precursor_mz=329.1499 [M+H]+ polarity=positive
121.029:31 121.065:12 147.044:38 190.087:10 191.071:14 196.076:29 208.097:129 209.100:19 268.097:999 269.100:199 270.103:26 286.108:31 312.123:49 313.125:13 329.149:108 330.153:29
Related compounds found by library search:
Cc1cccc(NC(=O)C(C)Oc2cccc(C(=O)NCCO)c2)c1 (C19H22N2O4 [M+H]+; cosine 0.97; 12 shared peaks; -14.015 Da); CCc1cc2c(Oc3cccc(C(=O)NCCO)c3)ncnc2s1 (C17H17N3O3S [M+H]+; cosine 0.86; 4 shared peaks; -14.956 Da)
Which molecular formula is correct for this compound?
C18H20N2O4
Loss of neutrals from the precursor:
H3N (ammonia) to 312.123
Equivalents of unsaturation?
10
Output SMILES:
c1ccc(C(=O)NCCO)cc1OC(C)C(=O)Nc1ccccc1
Structure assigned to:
N-(2-hydroxyethyl)-3-[1-(phenylcarbamoyl)ethoxy]benzamide
Instrument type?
Bruker timsTOF Pro 2
Which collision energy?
20 eV
Collision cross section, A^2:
176.4
